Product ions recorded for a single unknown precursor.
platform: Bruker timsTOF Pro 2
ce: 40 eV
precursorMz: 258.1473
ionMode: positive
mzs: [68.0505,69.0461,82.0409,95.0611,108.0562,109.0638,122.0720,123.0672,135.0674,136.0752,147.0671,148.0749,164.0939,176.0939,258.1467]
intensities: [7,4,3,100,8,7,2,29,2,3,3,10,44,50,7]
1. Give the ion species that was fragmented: [M+H]+
2. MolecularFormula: C12H15N7
3. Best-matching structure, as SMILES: Cc1cc(NCCc2cc[nH]n2)n2nc(C)nc2n1
